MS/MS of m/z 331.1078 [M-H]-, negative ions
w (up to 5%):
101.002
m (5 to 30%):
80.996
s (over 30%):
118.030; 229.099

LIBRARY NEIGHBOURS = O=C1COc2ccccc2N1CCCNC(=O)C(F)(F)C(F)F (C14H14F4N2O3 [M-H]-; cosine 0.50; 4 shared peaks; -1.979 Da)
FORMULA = C15H16F4N2O2
SMILES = O=C(NC1CCCC1)c1ccc(NC(=O)C(F)C(F)(F)F)cc1
INSTRUMENT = Bruker timsTOF Pro 2
COLLISION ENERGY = 40 eV
CCS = 180.4
